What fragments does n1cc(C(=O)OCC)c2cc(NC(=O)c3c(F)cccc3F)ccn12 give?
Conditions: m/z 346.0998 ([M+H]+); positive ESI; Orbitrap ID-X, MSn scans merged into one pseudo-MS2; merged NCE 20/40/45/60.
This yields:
peaks <- data.frame(mzs = c(141.0146, 346.0991, 63.0228, 141.0257, 161.0344, 300.0577, 318.0682, 135.0551, 179.0451, 112.0392, 162.0185, 93.0134, 113.0196, 301.0420, 80.0130, 126.0548),
  intensities = c(100, 99, 42, 29, 27, 27, 20, 13, 13, 6, 6, 5, 5, 5, 5, 5))
